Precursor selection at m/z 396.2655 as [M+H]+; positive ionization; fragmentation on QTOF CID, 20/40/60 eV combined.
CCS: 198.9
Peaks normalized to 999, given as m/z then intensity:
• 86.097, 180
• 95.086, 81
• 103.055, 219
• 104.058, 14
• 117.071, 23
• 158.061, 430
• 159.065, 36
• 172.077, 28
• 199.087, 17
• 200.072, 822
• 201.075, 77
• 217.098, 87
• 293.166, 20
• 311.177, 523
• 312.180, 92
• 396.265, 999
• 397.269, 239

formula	C24H33N3O2
groups	amide, tertiary amine, benzene ring, piperidine
smiles	O=C(CCc1ncc(-c2ccccc2)o1)NCC1(N2CCCCC2)CCCCC1
